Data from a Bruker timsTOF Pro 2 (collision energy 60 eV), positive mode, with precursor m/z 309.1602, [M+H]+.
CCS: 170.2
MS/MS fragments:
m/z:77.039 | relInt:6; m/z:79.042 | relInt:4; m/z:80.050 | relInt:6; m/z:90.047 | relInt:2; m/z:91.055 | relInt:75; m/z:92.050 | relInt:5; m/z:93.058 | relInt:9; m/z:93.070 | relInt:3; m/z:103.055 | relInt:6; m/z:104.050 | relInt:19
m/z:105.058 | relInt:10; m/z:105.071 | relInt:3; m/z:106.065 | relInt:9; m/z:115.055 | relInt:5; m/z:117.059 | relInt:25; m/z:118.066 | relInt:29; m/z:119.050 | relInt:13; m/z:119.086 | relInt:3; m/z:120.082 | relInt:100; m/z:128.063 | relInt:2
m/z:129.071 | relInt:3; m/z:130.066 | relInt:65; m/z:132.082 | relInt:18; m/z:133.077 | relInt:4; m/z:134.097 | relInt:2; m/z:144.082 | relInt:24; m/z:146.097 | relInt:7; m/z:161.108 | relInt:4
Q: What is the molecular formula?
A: C19H20N2O2
Q: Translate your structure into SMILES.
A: O=C(C1COc2ccccc21)N1CCCC(c2ccncc2)C1
